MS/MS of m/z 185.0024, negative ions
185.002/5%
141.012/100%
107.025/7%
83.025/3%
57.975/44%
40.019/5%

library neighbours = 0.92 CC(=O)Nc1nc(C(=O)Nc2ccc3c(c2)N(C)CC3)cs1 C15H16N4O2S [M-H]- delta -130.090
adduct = [M-H]-
neutral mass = 186.0099
formula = C6H6N2O3S
precursor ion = C6H5N2O3S-
neutral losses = CO2 (carbon dioxide) to 141.012
smiles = CC(=O)Nc1nc(C(=O)O)cs1
instrument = Orbitrap ID-X
collision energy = NCE 15%
